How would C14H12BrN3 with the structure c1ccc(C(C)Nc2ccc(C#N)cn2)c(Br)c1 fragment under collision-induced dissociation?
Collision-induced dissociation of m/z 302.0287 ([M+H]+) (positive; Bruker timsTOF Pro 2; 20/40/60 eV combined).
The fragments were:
76.018 3
77.039 20
78.046 17
103.029 20
103.054 35
104.062 100
120.056 74
146.071 4
182.981 55
302.029 12
CCS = 160.1
